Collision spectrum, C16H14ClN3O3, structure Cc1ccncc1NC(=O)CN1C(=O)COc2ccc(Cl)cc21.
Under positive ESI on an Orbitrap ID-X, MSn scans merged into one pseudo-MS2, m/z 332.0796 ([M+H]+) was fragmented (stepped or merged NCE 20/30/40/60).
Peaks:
51.0229: 7%
65.0385: 9% [C5H5+]
67.0416: 7%
75.0229: 6% [C6H3+]
77.0385: 4% [C6H5+]
82.0650: 9%
95.0491: 25%
98.9995: 5% [C5H4Cl+]
109.0759: 68% [C6H9N2+]
113.0152: 19% [C6H6Cl+]
121.0759: 6% [C7H9N2+]
125.9866: 6% [C6H3ClO+]
129.0101: 13% [C6H6ClO+]
135.0551: 11% [C7H7N2O+]
139.0057: 12%
141.0101: 41% [C7H6ClO+]
168.0211: 100% [C8H7ClNO+]
196.0160: 74% [C9H7ClNO2+]
224.0111: 5% [C10H7ClNO3+]
332.0792: 78% [C16H15ClN3O3+]
